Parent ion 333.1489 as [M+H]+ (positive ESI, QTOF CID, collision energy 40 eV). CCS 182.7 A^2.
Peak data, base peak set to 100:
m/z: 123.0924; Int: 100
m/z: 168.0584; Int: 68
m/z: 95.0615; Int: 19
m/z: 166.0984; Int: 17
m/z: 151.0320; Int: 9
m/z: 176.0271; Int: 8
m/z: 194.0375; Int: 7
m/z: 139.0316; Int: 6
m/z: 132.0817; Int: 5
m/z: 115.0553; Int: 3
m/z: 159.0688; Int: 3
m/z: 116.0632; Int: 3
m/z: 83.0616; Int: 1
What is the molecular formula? C17H21ClN4O. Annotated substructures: urea, benzene ring, pyrazole, aryl chloride. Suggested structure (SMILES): Cc1cc(CC(C)NC(=O)N2CCc3c(Cl)cccc3C2)n[nH]1. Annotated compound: 5-chloro-N-[1-(5-methyl-1H-pyrazol-3-yl)propan-2-yl]-1,2,3,4-tetrahydroisoquinoline-2-carboxamide.
